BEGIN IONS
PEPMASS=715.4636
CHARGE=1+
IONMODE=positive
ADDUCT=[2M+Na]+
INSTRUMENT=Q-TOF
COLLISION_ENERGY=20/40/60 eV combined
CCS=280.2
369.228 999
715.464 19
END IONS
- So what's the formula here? C19H30N4O2
